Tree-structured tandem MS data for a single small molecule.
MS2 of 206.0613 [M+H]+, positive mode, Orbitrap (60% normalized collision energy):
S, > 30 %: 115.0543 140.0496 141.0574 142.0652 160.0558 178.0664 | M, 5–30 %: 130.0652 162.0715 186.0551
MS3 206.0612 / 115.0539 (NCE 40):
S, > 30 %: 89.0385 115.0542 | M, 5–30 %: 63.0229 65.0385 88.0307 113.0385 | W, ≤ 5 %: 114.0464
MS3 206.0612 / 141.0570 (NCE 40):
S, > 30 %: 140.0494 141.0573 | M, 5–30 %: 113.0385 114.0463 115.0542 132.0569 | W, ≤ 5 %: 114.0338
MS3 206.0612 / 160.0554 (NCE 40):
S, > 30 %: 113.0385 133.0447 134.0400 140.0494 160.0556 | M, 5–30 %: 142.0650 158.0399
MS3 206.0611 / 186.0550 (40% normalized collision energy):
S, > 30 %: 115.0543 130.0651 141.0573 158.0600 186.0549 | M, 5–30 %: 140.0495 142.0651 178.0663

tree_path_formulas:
C11H9FNO2+, minus CH2FO2 gives C10H7N+
C11H9FNO2+, minus CH2O2 gives C10H7FN+
C11H9FNO2+, minus FH gives C11H8NO2+
Which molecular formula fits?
C11H8FNO2
Q: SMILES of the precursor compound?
Cc1cc(F)c2ncc(C(=O)O)cc2c1
